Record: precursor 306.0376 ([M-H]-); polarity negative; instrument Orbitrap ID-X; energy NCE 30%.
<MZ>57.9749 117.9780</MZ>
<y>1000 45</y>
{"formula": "C13H13N3O2S2", "smiles": "O=c1[nH]c2ccccc2c(=O)n1CCSC1=NCCS1"}
